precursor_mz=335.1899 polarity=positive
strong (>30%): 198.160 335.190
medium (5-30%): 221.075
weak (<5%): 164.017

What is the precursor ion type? [M+H]+. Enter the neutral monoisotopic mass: 334.1827. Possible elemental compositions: C17H26N4OS (-0.3 ppm), C11H25F3N4O4 (-0.5 ppm), C16H28ClFN2O2 (+0.9 ppm); 14 CHNOPSFCl formulas within 5 ppm. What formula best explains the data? C17H26N4OS. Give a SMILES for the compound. CCN1CCN(CCCNC(=O)c2cc3sccc3n2C)CC1. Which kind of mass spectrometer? Orbitrap ID-X. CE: NCE 20%.
